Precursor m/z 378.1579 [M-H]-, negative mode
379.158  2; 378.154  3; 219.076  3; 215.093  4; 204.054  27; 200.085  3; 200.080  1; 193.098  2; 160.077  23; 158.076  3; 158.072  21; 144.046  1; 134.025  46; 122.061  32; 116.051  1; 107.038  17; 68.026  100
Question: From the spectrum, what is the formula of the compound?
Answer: C20H21N5O3
Question: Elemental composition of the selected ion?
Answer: C20H20N5O3-
Question: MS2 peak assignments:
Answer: 134.025 C7H4NO2-; 122.061 C7H8NO-; 68.026 C2H2N3-
Question: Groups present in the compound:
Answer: amide, methoxy, benzene ring
Question: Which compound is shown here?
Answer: N-(3-methoxyphenyl)-2-(N-methyl-1-{4-[(1H-1,2,4-triazol-1-yl)methyl]phenyl}formamido)acetamide
Question: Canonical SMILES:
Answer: COc1cccc(NC(=O)CN(C)C(=O)c2ccc(Cn3cncn3)cc2)c1
Question: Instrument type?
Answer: Bruker timsTOF Pro 2
Question: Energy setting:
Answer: 40 eV
Question: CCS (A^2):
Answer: 199.5
